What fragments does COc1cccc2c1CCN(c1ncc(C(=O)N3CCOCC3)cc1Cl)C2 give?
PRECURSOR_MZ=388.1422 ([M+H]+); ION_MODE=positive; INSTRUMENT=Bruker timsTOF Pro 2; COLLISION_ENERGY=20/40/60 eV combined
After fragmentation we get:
S (30-100%): [254.070	388.143]
M (5-30%): [91.055	105.070	135.081	147.080	155.002	169.017	301.074]
W (0-5%): [82.029	86.060	111.995	132.058	273.076]
CCS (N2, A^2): 196.0
